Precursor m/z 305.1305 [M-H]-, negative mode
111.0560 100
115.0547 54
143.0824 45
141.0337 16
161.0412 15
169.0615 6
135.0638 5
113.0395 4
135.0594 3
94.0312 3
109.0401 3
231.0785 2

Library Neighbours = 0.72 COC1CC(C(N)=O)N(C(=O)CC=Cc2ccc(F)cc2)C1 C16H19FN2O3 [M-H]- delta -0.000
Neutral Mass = 306.1380
Formula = C16H19FN2O3
Fragments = 169.0615 C7H9N2O3-, 161.0412 C10H6FO-, 143.0824 C6H11N2O2-, 141.0337 C10H5O-, 115.0547 C9H7-, 113.0395 C9H5-, 111.0560 C5H7N2O-
Groups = amide; methoxy; benzene ring; pyrrolidine; aryl fluoride
Smiles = COC1CC(C(N)=O)N(C(=O)CC=Cc2ccccc2F)C1
Instrument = Bruker timsTOF Pro 2
Collision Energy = 40 eV
Ccs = 178.1
